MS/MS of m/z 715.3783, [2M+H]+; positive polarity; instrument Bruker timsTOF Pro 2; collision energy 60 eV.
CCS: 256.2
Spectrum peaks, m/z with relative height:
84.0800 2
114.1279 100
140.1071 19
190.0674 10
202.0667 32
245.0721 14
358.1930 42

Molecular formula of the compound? C20H24FN3O2
For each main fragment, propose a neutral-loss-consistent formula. 358.1930 C20H25FN3O2+; 245.0721 C13H10FN2O2+; 202.0667 C12H9FNO+; 140.1071 C8H14NO+; 114.1279 C7H16N+
RDBE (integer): 10
Structure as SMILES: CC1CCCN(C(=O)NCc2ccc(Oc3cccnc3)c(F)c2)CC1
